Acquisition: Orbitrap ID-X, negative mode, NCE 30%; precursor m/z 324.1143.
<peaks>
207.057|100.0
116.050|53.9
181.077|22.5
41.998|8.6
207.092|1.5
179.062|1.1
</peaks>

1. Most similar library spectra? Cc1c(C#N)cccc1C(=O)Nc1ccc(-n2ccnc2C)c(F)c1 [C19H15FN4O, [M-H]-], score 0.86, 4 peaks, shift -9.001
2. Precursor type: [M-H]-
3. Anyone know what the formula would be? C18H16FN3O2
4. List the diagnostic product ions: 41.998 = cyanate
5. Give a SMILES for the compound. Cc1ccc(NC(=O)CNC(=O)c2c[nH]c3ccccc23)cc1F
